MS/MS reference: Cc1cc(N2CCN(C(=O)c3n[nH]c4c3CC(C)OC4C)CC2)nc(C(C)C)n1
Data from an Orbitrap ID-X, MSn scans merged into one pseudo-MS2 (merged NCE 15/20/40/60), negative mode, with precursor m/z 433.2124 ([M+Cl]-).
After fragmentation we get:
m/z (Th): 397.2356; 150.1030; 107.0609; 219.1247
relative abundance: 999; 276; 114; 53
label: C21H29N6O2-; C8H12N3-; C6H7N2-; C11H15N4O-
